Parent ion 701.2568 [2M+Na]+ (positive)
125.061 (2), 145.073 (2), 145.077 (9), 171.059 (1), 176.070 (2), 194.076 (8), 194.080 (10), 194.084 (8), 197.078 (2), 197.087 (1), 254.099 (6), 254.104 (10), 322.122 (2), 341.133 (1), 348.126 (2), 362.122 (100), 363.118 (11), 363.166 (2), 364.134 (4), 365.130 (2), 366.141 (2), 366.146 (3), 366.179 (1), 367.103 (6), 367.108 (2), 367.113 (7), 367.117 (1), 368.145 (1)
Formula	C17H17N5O3
Fragments	362.122 C17H17N5NaO3+, 194.080 C10H12NO3+
Groups	amide; benzene ring; pyrimidine
Smiles	Cc1cc(C)n2nc(C(=O)NCC3COc4ccccc4O3)nc2n1
Instrument	Bruker timsTOF Pro 2
Collision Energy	60 eV
Ccs	256.7
